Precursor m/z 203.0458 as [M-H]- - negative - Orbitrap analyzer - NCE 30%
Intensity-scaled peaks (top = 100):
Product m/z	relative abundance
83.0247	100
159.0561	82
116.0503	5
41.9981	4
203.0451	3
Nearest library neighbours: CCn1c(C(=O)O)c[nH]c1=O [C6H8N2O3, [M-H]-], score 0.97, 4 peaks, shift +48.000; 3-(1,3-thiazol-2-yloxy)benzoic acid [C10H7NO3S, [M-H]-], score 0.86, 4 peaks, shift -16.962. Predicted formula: C10H8N2O3. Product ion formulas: 159.0561 C9H7N2O-; 83.0247 C3H3N2O-; 41.9981 CNO-. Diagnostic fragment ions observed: 41.9981 = cyanate. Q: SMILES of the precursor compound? c1ccc(-n2cc[nH]c2=O)cc1C(=O)O.
